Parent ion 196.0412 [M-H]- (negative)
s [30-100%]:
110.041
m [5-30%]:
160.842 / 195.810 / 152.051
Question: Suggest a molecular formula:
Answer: C9H8FNO3
Question: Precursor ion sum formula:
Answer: C9H7FNO3-
Question: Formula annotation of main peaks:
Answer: 152.051 C8H7FNO-; 110.041 C6H5FN-
Question: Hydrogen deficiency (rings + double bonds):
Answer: 6
Question: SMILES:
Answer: CC(=O)Nc1cccc(F)c1C(=O)O
Question: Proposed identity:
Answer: 2-acetamido-6-fluorobenzoic acid
Question: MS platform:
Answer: Orbitrap ID-X
Question: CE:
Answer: NCE 20%
